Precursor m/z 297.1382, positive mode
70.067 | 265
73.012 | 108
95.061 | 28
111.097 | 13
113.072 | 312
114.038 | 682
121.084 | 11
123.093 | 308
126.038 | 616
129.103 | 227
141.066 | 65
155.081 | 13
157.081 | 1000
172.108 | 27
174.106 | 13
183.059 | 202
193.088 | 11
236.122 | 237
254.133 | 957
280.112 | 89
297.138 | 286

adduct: [M+H]+
candidate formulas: C13H20N4O2S (+0.8 ppm), C8H21ClN8S (+3.7 ppm), C18H17FN2O (-5.3 ppm); 28 CHNOPSFCl formulas within 10 ppm
formula: C13H20N4O2S
neutral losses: CHNO (isocyanic acid) to 254.133
smiles: Cc1cnc(CCN(C)C(=O)C2CCCN2C(N)=O)s1
instrument: Bruker timsTOF Pro 2
collision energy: 20/40/60 eV combined
ccs: 161.6
